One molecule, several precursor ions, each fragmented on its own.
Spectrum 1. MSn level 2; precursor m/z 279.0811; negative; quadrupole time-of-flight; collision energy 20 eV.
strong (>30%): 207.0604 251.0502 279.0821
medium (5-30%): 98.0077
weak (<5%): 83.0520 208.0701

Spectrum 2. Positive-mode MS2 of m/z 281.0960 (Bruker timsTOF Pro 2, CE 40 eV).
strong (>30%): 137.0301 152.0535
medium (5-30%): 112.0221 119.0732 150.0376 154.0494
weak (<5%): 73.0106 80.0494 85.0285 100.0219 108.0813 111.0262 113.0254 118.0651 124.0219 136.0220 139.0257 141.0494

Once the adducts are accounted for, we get 280.0884 from 279.0811 as [M-H]-, 280.0887 from 281.0960 as [M+H]+.
formula: C13H16N2O3S
fragments: from the [M+H]+ precursor, 154.0494 C7H8NO3+; 152.0535 C8H10NS+; 150.0376 C8H8NS+; 137.0301 C7H7NS+; 112.0221 C5H6NS+
name: 2-{[1-(4-methyl-1,3-thiazol-2-yl)cyclobutyl]carbamoyl}cyclopropane-1-carboxylic acid
smiles: Cc1csc(C2(NC(=O)C3CC3C(=O)O)CCC2)n1
